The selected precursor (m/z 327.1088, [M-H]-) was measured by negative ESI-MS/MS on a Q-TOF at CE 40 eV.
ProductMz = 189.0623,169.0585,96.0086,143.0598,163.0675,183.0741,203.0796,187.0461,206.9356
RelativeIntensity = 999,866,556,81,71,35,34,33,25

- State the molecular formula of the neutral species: C14H15F3N4O2
- In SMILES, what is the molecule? C(C(=O)NCc1ccno1)n1nc(C(F)(F)F)c2c1CCCC2
